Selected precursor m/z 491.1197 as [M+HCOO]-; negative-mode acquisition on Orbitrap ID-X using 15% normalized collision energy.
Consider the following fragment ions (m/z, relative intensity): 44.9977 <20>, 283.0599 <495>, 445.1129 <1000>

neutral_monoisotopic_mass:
446.1213
Top-ranked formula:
C22H22O10
Q: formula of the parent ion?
C23H23O12-
Peak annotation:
445.1129 C22H21O10-; 283.0599 C16H11O5-
What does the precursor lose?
CH2O2 (formic acid from the adduct) to 445.1129
Chemotaxonomic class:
Flavonoids
Annotation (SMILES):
COc1c(OC2OC(CO)C(O)C(O)C2O)cc2oc(-c3ccccc3)cc(=O)c2c1O
Name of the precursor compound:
Oroxylin 7-O-glucoside
